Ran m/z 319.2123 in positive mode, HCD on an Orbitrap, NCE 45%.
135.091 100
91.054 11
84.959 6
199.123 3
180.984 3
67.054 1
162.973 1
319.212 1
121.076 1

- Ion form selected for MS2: [M+H]+
- Give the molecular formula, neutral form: C17H26N4O2
- Can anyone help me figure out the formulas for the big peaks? 135.091 C8H11N2+
- Detected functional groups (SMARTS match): amide; tertiary amine; morpholine; pyrrolidine; pyrazole
- Translate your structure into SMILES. Cn1nc2c(c1CN1CCOC(C(=O)N3CCCC3)C1)CCC2
